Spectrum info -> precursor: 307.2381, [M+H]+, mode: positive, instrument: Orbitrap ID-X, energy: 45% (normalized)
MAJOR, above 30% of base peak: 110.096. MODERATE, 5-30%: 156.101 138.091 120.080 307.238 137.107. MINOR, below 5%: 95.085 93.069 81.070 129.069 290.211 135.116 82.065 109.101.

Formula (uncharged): C18H30N2O2
Connectivity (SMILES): O=C(NC1CCC2(CCOCC2)CC1)C12CCCC1NCC2
